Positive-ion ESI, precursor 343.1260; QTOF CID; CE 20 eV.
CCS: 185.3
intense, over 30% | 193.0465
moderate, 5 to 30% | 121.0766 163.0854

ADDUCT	[M+H]+
CANDIDATE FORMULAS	C14H22N4O2S2 (+0.9 ppm), C19H16F2N2O2 (+2.2 ppm), C13H18F4N2O4 (-4.5 ppm), C14H25ClFO4P (+7.1 ppm); 78 CHNOPSFCl formulas within 10 ppm
FORMULA	C19H16F2N2O2
SMILES	CC(=O)Nc1ccc(NCc2ccc(-c3c(F)cccc3F)o2)cc1
NAME	N-[4-({[5-(2,6-difluorophenyl)furan-2-yl]methyl}amino)phenyl]acetamide
